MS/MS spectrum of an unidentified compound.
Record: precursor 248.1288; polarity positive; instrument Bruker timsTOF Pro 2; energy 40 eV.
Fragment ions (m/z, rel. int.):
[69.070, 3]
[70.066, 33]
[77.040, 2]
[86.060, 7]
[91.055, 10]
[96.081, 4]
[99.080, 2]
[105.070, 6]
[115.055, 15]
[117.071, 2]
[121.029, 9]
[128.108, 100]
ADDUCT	[M+H]+
FORMULA	C14H17NO3
GROUPS	amide; methoxy; benzene ring
SMILES	COC1CN(C(=O)c2ccccc2OC2CC2)C1
